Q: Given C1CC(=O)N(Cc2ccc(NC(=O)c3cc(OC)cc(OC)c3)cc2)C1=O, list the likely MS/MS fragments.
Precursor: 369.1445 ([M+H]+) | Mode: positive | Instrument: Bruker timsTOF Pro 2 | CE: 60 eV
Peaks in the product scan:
-----
- 77.039	308 [C6H5+]
- 94.042	83 [C6H6O+]
- 107.014	143
- 107.050	298 [C7H7O+]
- 109.066	124 [C7H9O+]
- 122.037	999 [C7H6O2+]
- 137.061	716 [C8H9O2+]
- 165.056	388 [C9H9O3+]
-----
Ion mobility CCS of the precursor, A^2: 199.5
